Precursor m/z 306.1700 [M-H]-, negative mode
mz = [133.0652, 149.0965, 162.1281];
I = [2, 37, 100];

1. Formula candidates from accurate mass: C18H26FNS (+0.9 ppm), C10H22FN7O3 (+1.5 ppm), C17H25NO4 (-3.5 ppm); 7 CHNOPSFCl formulas within 5 ppm
2. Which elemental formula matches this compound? C17H25NO4
3. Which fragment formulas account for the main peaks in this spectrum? 162.1281 C11H16N-; 149.0965 C10H13O-
4. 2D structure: C(CN(C)C(=O)C(C)Oc1cccc(C(C)(C)C)c1)C(=O)O
5. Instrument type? Orbitrap ID-X
6. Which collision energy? NCE 60
